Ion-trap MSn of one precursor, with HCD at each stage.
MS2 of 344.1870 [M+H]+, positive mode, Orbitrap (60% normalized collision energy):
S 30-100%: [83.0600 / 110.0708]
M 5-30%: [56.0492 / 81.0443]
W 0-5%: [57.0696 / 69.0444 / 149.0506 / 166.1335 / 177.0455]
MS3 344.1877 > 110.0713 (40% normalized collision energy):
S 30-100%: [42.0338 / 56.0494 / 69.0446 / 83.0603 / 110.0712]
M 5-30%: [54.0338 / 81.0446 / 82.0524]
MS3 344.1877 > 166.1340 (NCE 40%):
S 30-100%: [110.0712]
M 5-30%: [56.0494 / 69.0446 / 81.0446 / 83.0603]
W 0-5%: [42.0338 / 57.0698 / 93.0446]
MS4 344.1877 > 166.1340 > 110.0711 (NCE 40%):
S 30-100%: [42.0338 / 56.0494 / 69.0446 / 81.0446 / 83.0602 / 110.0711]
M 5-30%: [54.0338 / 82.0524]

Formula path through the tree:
C18H23FN5O+ -(C13H15FN2O)-> C5H8N3+
C18H23FN5O+ -(C9H7FN2O)-> C9H16N3+ -(C4H8)-> C5H8N3+
formula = C18H22FN5O
smiles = c1(NC(C)c2nc(-c3ccc(F)c(C)c3)no2)cnn(C(C)(C)C)c1
